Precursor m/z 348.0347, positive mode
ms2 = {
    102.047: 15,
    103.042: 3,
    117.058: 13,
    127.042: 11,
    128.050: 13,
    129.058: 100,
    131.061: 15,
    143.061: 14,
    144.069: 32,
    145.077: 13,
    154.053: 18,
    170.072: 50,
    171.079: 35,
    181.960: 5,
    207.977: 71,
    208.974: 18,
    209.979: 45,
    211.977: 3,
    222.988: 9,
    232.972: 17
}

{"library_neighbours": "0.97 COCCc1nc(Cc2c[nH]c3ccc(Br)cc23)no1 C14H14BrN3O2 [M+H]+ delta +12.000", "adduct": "[M+H]+", "neutral_mass": "347.0269", "formula": "C15H14BrN3O2", "precursor_ion": "C15H15BrN3O2+", "groups": "benzene ring, indole, aryl bromide", "smiles": "Brc1ccc2[nH]cc(Cc3noc(C4CCOC4)n3)c2c1", "instrument": "Bruker timsTOF Pro 2", "collision_energy": "60 eV", "ccs": "165.4"}
